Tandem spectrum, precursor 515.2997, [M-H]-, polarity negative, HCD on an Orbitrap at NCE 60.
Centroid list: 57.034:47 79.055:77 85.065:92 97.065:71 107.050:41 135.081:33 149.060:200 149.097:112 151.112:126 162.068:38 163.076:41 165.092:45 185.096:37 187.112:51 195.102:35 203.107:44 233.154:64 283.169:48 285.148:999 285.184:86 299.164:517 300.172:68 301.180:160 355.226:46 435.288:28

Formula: C30H44O7
Fragments: 301.180 C19H25O3-, 299.164 C19H23O3-, 285.148 C18H21O3-, 151.112 C10H15O-, 149.060 C9H9O2-
Class: Triterpenoids
Smiles: CC(CC(=O)CC(C)C1CC(O)C2(C)C3=C(C(=O)CC12C)C1(C)CCC(=O)C(C)(C)C1CC3O)C(=O)O
Name: Ganoderic acid A
